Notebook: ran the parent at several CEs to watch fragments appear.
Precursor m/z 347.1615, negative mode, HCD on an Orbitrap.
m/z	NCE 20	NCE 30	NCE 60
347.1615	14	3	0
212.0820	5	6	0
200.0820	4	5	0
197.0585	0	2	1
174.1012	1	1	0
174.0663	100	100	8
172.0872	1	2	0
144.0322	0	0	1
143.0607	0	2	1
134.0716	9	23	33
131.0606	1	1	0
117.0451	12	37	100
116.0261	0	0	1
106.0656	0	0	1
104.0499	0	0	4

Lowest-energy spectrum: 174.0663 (C9H8N3O-) on top. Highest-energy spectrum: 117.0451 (C7H5N2-) on top.
1. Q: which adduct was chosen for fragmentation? [M-H]-
2. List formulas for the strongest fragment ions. 174.0663 C9H8N3O-, 134.0716 C7H8N3-, 117.0451 C7H5N2-
3. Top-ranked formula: C19H20N6O
4. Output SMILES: CN(C(=O)c1n[nH]c2ccccc12)C1CN(c2cc3c(nn2)CCC3)C1
